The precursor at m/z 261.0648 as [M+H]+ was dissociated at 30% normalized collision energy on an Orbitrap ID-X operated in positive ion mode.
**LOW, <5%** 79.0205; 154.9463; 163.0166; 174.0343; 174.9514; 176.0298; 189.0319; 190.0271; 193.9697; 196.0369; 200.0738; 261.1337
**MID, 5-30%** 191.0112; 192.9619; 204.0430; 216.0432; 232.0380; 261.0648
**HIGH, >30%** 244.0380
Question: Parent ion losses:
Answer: H3N (ammonia) to 244.0380
Question: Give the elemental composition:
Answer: C11H8F4N2O
Question: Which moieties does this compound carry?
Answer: primary amine, benzene ring, trifluoromethyl, aryl fluoride
Question: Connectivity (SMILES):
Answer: NCc1cc(-c2ccc(F)c(C(F)(F)F)c2)no1
